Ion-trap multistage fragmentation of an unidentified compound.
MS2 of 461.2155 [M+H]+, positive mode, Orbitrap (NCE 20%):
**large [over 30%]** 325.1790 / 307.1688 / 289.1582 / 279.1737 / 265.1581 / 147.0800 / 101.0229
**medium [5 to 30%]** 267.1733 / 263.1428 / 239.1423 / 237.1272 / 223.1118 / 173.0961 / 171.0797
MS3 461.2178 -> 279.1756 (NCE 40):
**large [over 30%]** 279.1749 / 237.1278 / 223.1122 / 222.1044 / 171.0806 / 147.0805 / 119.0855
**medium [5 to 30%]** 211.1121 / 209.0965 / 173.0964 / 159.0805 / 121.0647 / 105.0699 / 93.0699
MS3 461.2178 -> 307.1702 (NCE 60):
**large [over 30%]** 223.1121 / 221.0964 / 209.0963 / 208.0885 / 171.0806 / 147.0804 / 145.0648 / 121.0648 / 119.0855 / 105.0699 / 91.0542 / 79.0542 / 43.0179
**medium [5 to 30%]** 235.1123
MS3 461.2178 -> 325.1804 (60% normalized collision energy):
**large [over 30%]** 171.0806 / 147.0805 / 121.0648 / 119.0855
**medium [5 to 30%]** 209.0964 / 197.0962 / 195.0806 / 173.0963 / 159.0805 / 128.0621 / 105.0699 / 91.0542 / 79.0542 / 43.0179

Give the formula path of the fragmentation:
C25H33O8+ -(C5H10O7)-> C20H23O+
C25H33O8+ -(C4H10O6)-> C21H23O2+
C25H33O8+ -(C4H8O5)-> C21H25O3+
Question: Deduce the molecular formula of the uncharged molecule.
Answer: C25H32O8
Question: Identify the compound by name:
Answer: Prednisolone hemisuccinate
Question: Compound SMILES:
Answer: CC12C=CC(=O)C=C1CCC1C2C(O)CC2(C)C1CCC2(O)C(=O)COC(=O)CCC(=O)O
